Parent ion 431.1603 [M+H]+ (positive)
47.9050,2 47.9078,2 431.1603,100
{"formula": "C25H22N2O5", "instrument": "Orbitrap ID-X", "collision_energy": "NCE 20"}
